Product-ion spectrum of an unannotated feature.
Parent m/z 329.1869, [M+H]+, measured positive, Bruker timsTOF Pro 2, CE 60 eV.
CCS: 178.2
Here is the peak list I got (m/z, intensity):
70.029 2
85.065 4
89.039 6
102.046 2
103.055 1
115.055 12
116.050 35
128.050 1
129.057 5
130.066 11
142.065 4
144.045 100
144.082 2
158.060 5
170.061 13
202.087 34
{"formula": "C19H24N2O3", "groups": "amide; methoxy; benzene ring; indole; morpholine", "smiles": "COCCn1cc(C(=O)N2CCOC3CCCC32)c2ccccc21"}
